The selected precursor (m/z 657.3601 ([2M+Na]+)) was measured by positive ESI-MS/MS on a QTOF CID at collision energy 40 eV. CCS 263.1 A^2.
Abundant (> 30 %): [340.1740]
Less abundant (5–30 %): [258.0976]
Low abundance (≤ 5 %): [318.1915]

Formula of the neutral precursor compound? C16H23N5O2. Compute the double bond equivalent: 8. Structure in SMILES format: Cc1c(NC(=O)c2ccn(C)n2)c(=O)n(C2CCCCC2)n1C.
